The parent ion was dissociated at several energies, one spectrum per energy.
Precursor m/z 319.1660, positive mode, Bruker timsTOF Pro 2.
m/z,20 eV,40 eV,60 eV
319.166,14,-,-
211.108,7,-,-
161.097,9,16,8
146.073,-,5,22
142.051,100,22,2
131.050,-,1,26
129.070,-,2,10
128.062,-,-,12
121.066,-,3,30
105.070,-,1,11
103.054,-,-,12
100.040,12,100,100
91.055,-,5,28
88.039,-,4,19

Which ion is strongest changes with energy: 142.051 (C6H8NO3+) at the low end, 100.040 (C4H6NO2+) at the high end.
1. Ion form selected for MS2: [M+H]+
2. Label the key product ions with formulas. 161.097 C11H13O+; 146.073 C10H10O+; 142.051 C6H8NO3+; 131.050 C9H7O+; 128.062 C10H8+; 121.066 C8H9O+; 105.070 C8H9+; 103.054 C8H7+
3. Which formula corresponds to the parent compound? C17H22N2O4
4. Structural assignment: COc1ccc(C2CCCN2C(=O)CCN2CCOC2=O)cc1
